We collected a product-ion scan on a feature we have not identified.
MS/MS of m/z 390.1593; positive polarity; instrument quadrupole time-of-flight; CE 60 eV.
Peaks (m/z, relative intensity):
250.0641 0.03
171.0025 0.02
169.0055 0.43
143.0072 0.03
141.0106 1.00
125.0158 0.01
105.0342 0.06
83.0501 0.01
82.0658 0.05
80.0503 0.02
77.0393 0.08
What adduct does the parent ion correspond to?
[M+H]+
Determine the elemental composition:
C20H24ClN3O3
Give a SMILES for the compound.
O=C(O)c1ccc(CN2CCC(Cc3nc(C4CCC4)no3)CC2)cc1Cl
